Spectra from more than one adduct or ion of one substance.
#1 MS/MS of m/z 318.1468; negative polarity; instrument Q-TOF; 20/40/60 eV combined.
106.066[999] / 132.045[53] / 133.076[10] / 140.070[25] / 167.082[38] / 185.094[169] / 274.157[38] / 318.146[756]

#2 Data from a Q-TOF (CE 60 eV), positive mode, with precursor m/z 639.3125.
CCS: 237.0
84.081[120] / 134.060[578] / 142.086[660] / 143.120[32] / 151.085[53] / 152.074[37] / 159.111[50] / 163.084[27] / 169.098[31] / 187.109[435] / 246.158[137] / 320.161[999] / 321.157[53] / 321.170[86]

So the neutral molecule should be 319.1541 from 318.1468 as [M-H]-, 319.1526 from 639.3125 as [2M+H]+.
Q: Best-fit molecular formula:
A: C16H21N3O4
Q: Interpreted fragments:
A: from the [2M+H]+ precursor, 320.161 C16H22N3O4+, 246.158 C14H20N3O+, 187.109 C8H15N2O3+, 142.086 C7H12NO2+, 134.060 C8H8NO+
Q: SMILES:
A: Cc1ccncc1CC(=O)NC1CCCCN(CC(=O)O)C1=O
